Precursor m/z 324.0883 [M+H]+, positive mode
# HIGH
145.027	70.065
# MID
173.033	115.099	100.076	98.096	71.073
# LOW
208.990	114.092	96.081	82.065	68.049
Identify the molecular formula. C13H16F3NO3S
Which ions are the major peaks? 145.027 C7H4F3+, 115.099 C6H13NO+, 100.076 C5H10NO+, 71.073 C4H9N+, 70.065 C4H8N+
Translate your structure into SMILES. CC1CN(S(=O)(=O)c2ccc(C(F)(F)F)cc2)CC(C)O1
Which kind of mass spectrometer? Bruker timsTOF Pro 2
Collision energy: 40 eV
CCS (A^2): 166.5
